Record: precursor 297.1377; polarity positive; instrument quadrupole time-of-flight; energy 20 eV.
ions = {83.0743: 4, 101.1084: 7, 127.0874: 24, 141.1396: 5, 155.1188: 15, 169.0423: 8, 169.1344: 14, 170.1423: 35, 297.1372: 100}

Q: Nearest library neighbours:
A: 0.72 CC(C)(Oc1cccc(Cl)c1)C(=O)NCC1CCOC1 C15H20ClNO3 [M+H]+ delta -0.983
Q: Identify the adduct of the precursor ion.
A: [M+H]+
Q: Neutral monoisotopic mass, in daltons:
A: 296.1292
Q: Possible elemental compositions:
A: C13H26ClO3P (-1.3 ppm), C15H21ClN2O2 (+4.3 ppm), C14H21N2O3P (+4.9 ppm); 28 CHNOPSFCl formulas within 10 ppm
Q: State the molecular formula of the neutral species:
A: C15H21ClN2O2
Q: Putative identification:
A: 1-[3-(aminomethyl)pyrrolidin-1-yl]-2-(2-chlorophenoxy)butan-1-one
Q: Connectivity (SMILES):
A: CCC(Oc1ccccc1Cl)C(=O)N1CCC(CN)C1
